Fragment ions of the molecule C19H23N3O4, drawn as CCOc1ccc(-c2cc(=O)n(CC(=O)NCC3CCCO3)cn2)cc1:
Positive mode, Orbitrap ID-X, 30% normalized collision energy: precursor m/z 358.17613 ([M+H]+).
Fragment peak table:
large (30-100%) | 257.09192 [C14H13N2O3+]
medium (5-30%) | 55.01765 [C3H3O+], 229.09711 [C13H13N2O2+], 358.17578 [C19H24N3O4+]
small (0-5%) | 142.08598 [C7H12NO2+], 217.09714 [C12H13N2O2+], 247.10756
